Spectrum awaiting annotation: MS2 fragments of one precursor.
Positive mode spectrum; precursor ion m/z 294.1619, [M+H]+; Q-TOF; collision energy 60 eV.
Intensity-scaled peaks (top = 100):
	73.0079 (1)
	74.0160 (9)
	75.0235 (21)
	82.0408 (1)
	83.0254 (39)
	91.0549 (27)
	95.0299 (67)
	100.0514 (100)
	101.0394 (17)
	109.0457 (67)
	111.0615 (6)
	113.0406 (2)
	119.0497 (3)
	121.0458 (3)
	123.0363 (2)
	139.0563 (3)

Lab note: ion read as [M+H]+, so M = 294.1619 - 1.0073 = 293.1546 Da.
Accurate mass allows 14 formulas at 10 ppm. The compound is C15H20FN3O2 (+2.3 ppm, 7 rings plus double bonds).
Taking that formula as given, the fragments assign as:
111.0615 C7H8F+, loss of C8H13N3O2
109.0457 C7H6F+, loss of C8H15N3O2; fluorobenzyl
100.0514 C3H6N3O+, loss of C12H15FO
95.0299 C6H4F+, loss of C9H17N3O2
The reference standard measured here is 1-tert-butyl-4-[2-(3-fluorophenoxy)ethyl]-3-methyl-4,5-dihydro-1H-1,2,4-triazol-5-one, C15H20FN3O2, Cc1nn(C(C)(C)C)c(=O)n1CCOc1cccc(F)c1.
